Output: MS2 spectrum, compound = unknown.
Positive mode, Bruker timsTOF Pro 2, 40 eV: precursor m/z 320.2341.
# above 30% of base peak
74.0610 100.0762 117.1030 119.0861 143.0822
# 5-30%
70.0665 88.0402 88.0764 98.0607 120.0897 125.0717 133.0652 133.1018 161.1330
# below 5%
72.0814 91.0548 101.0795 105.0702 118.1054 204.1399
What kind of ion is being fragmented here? [M+H]+. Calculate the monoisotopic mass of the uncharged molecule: 319.2260. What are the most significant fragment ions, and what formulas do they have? 143.0822 C6H11N2O2+, 117.1030 C5H13N2O+, 100.0762 C5H10NO+, 88.0764 C4H10NO+, 74.0610 C3H8NO+. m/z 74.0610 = C3H8NO+. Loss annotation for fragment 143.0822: C12H19N. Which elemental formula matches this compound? C18H29N3O2. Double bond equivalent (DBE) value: 6. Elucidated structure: Cc1ccc(C(C)(C)CNC(=O)N2CCOC(CN)C2)c(C)c1.
